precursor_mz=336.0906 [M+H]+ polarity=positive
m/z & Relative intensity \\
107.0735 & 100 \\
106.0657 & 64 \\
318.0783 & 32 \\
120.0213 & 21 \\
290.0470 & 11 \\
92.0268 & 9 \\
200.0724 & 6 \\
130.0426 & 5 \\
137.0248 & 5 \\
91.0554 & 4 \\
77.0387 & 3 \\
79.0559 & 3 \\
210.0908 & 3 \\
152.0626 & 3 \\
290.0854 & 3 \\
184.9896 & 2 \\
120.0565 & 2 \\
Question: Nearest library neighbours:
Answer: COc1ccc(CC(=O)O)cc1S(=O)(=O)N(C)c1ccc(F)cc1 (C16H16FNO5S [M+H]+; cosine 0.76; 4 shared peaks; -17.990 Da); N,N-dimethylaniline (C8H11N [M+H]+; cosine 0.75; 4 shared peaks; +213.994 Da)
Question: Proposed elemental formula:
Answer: C16H17NO5S
Question: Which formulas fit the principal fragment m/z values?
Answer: 318.0783 C16H16NO4S+; 290.0470 C14H12NO4S+; 120.0213 C7H4O2+; 107.0735 C7H9N+; 106.0657 C7H8N+
Question: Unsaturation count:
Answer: 9
Question: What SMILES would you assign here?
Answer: CCOc1ccc(S(=O)(=O)Nc2ccc(C)cc2)cc1C(=O)O
Question: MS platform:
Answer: Bruker timsTOF Pro 2
Question: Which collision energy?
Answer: 20/40/60 eV combined
Question: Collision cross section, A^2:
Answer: 183.5
